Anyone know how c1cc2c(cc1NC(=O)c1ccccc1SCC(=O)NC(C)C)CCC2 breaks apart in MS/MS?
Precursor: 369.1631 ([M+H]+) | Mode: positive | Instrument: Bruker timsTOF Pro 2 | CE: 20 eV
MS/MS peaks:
LARGE (over 30%)	236.075 / 208.080
MEDIUM (5 to 30%)	369.164 / 351.153 / 268.080 / 238.072 / 194.064 / 194.028
SMALL (up to 5%)	310.090 / 266.101 / 151.022 / 72.081
Ion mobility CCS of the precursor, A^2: 196.7
